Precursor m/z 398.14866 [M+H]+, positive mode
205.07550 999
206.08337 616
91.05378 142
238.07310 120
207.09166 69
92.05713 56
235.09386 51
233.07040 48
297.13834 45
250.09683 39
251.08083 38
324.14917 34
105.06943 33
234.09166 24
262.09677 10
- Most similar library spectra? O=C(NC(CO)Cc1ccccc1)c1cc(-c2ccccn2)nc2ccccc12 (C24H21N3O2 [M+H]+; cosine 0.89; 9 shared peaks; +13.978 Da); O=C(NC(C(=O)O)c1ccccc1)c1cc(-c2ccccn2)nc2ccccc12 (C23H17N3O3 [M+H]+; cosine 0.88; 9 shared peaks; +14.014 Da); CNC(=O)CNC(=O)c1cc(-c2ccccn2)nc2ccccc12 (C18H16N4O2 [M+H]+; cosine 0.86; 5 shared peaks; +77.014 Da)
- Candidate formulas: C17H16FN9O2 (+0.7 ppm), C24H19N3O3 (-3.2 ppm), C16H21ClFN7O2 (-3.9 ppm), C18H24ClF4NO2 (-4.5 ppm); 65 CHNOPSFCl formulas within 5 ppm
- Elemental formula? C24H19N3O3
- Fragment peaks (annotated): 324.14917 C22H18N3+, 250.09683 C15H12N3O+, 233.07040 C15H9N2O+, 207.09166 C14H11N2+, 206.08337 C14H10N2+, 205.07550 C14H9N2+, 105.06943 C8H9+, 91.05378 C7H7+
- Chemical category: Amino acids, peptides, and analogues
- Can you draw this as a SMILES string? O=C(NC(Cc1ccccc1)C(=O)O)c1cc(-c2ccccn2)nc2ccccc12
- Which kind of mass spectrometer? Orbitrap ID-X
- Which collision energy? NCE 60
